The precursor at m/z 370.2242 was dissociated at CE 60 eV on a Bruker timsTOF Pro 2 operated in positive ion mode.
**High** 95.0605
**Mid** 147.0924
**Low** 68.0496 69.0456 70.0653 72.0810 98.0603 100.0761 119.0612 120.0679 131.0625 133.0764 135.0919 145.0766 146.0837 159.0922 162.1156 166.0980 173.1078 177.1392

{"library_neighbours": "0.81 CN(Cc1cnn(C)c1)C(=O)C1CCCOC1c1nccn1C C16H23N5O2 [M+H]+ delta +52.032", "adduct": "[M+H]+", "candidate_formulas": "C17H36FNO2S2 (-0.6 ppm), C20H27N5O2 (+1.2 ppm), C14H29F2N5O4 (-5.0 ppm), C25H27N3 (-9.7 ppm); 34 CHNOPSFCl formulas within 10 ppm", "formula": "C20H27N5O2", "rdbe": "10", "smiles": "CC1CN(C)c2ccccc2N(C(=O)CN(C)C(=O)C(C)n2cccn2)C1"}
